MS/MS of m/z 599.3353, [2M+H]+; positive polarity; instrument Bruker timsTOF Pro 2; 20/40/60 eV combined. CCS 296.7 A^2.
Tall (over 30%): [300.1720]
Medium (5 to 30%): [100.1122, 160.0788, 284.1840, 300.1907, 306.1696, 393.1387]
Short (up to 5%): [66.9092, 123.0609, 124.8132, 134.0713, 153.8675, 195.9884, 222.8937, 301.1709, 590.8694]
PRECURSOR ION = C34H43N6O4+
FRAGMENTS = 300.1720 C17H22N3O2+, 100.1122 C6H14N+
FORMULA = C17H21N3O2
RDBE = 9
SMILES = c1ccc2[nH]c(=O)cc(CNC(=O)N(CC)CC(=C)C)c2c1
